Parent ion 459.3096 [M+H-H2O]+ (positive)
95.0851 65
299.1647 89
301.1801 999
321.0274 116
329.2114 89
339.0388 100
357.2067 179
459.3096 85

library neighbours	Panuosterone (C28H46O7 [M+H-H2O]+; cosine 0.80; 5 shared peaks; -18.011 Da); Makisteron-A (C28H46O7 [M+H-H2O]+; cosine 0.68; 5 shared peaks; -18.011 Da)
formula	C28H44O6
class	Steroids and steroid derivatives / Bile acids, alcohols and derivatives
groups	ketone, alcohol, steroid-type tetracycle
name	Ergosta-7,24(28)-dien-6-one, 2,3,14,20,22-pentahydroxy-, (2beta,3beta,5beta,22R)-
smiles	C=C(CC(O)C(C)(O)C1CCC2(O)C3=CC(=O)C4CC(O)C(O)CC4(C)C3CCC12C)C(C)C
instrument	Orbitrap ID-X
collision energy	NCE 30
